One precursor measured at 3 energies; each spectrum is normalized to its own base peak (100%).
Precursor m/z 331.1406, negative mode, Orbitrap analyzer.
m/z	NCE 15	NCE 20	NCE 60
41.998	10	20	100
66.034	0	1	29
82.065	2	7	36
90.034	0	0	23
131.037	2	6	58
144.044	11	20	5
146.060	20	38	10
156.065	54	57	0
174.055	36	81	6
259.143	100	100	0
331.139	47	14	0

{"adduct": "[M-H]-", "fragments": "82.065 C5H8N-, 66.034 C4H4N-, 41.998 CNO-", "formula": "C16H20N4O4", "smiles": "CC(C)CC(NC(=O)C(C)n1nnc2ccccc2c1=O)C(=O)O"}
